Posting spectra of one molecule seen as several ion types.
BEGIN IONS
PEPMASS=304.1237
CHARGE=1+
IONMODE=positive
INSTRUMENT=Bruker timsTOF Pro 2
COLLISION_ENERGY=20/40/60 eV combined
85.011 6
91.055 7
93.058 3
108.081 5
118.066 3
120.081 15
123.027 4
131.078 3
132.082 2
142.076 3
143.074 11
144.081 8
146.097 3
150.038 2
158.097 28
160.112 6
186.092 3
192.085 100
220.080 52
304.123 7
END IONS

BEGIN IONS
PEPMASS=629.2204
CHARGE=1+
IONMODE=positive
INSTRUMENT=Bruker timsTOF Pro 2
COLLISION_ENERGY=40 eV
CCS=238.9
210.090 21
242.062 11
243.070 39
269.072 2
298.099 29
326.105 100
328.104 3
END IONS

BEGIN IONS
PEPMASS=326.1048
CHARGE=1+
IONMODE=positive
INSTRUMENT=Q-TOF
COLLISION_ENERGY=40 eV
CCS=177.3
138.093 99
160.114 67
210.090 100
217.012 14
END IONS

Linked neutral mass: 303.1164 from 304.1237 as [M+H]+, 303.1156 from 629.2204 as [2M+Na]+, 303.1156 from 326.1048 as [M+Na]+
Formula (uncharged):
C14H17N5OS
Major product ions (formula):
from the [2M+Na]+ precursor, 326.105 C14H17N5NaOS+; 243.070 C12H11N4S+; 242.062 C12H13NNaOS+; 210.090 C12H13NNaO+
Connectivity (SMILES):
Cc1ccc(N2CCCC(Sc3nnnn3C)C2=O)cc1
What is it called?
3-[(1-methyl-1H-1,2,3,4-tetrazol-5-yl)sulfanyl]-1-(4-methylphenyl)piperidin-2-one
